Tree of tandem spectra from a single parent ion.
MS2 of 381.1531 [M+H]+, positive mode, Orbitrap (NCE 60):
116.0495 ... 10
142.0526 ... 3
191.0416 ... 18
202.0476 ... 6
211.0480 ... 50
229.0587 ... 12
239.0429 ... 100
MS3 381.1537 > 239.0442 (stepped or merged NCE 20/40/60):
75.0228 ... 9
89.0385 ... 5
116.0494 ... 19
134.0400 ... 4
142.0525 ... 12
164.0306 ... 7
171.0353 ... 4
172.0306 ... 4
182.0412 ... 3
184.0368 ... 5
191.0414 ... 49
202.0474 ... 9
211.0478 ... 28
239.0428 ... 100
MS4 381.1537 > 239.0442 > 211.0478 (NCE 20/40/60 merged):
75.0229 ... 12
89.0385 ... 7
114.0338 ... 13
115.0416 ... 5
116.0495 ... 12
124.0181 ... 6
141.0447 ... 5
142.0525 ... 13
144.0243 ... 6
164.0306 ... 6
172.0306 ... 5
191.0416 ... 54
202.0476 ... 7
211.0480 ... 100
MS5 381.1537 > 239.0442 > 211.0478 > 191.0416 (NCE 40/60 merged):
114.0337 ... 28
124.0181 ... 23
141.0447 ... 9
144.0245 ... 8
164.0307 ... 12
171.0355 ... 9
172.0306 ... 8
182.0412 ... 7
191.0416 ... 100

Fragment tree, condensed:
C18H20F3N4O2+ -(C7H14N2O)-> C11H6F3N2O+ -(CO)-> C10H6F3N2+ -(FH)-> C10H5F2N2+
Formula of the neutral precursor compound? C18H19F3N4O2
Suggested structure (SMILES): CNC(=O)C1(NC(=O)c2cccc(-n3nccc3C(F)(F)F)c2)CCCC1
